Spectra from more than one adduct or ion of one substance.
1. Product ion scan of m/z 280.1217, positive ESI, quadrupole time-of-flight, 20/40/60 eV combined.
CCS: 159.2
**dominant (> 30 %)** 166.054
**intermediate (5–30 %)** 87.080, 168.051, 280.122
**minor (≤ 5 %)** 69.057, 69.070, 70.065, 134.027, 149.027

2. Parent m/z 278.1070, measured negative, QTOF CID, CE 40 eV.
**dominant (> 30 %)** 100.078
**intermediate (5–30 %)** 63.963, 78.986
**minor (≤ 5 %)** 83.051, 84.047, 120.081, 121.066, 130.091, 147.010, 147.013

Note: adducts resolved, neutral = 279.1144 from 280.1217 as [M+H]+; 279.1143 from 278.1070 as [M-H]-.
State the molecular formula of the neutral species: C11H21NO5S
Assign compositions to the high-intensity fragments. from the [M+H]+ precursor, 166.054 C5H12NO3S+, 134.027 C4H8NO2S+, 87.080 C5H11O+, 70.065 C4H8N+, 69.070 C5H9+
Molecular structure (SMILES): CCC(C)(CO)C(=O)NC1CS(=O)(=O)CC1OC
